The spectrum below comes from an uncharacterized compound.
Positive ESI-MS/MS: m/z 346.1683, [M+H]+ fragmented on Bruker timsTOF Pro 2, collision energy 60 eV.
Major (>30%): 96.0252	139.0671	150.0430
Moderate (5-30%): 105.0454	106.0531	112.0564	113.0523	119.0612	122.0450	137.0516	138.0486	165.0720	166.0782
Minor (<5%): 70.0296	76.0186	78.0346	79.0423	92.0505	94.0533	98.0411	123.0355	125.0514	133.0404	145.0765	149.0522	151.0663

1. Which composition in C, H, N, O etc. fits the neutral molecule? C17H20FN5O2
2. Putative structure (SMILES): COc1ncc(C)cc1NC(=O)N1CCN(c2ncccc2F)CC1
